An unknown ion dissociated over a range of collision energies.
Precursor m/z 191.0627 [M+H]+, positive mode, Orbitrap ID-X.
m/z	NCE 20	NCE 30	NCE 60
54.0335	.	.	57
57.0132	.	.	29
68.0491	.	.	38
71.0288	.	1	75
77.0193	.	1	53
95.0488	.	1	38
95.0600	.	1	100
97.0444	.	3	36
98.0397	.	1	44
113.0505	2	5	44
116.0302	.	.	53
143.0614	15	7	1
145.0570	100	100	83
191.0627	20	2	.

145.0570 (C6H7F2N2+) is most intense at low collision energy but is overtaken by 95.0600 (C5H7N2+) at high collision energy.
Interpreted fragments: 145.0570 C6H7F2N2+; 143.0614 C6H8FN2O+; 116.0302 C5H4F2N+; 113.0505 C5H6FN2+; 98.0397 C5H5FN+; 95.0600 C5H7N2+. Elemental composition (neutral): C7H8F2N2O2. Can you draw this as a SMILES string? Cc1cc(C(F)F)n(CC(=O)O)n1.
